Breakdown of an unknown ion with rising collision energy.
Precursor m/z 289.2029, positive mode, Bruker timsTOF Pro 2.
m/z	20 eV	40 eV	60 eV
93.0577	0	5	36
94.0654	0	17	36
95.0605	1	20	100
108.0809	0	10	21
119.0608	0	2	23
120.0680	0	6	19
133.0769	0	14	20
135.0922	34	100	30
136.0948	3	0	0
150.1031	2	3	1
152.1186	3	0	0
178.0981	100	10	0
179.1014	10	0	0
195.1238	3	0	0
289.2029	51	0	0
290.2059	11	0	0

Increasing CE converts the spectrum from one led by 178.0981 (C9H12N3O+) to one led by 95.0605 (C5H7N2+).
State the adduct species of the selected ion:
[M+H]+
Proposed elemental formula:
C16H24N4O
2D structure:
Cn1cc(C2CCN(C(=O)NCC3(C4CC4)CC3)C2)cn1
